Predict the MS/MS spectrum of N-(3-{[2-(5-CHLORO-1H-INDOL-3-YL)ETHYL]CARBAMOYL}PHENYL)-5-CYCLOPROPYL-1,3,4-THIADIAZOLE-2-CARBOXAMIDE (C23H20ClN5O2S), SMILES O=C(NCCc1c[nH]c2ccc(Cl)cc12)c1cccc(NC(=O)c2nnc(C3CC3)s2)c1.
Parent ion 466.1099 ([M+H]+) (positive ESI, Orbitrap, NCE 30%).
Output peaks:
strong (>30%)	178.0418 [C10H9ClN+] 272.0489 [C13H10N3O2S+]
medium (5-30%)	146.0236 [C8H4NO2+]
weak (<5%)	323.0581 [C18H12ClN2O2+]
